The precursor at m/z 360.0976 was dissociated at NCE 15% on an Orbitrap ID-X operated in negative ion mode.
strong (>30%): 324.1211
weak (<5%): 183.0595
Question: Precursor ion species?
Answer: [M+Cl]-
Question: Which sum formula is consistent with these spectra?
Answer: C15H23N3OS2
Question: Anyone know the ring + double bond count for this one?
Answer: 6
Question: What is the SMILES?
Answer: c1(C(=O)NNC(=S)NC2CCCCC2)csc(C)c1CC
